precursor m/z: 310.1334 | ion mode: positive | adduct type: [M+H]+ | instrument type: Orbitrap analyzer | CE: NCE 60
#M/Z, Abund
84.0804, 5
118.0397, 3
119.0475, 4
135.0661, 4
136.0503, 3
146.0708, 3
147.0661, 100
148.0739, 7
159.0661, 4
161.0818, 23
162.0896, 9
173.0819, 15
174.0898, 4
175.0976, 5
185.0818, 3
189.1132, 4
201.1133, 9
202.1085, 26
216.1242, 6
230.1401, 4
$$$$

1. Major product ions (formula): 216.1242 C11H14N5+, 202.1085 C10H12N5+, 201.1133 C11H13N4+, 173.0819 C9H9N4+, 162.0896 C8H10N4+, 161.0818 C8H9N4+, 148.0739 C7H8N4+, 147.0661 C7H7N4+
2. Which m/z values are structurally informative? 84.0804 = tetrahydropyridinium (piperidine type)
3. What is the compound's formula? C13H19N5O2S
4. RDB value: 7
5. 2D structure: CN(C1CCN(c2ncnc3[nH]ccc23)CC1)S(C)(=O)=O
6. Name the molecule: N-methyl-N-(1-{7H-pyrrolo[2,3-d]pyrimidin-4-yl}piperidin-4-yl)methanesulfonamide
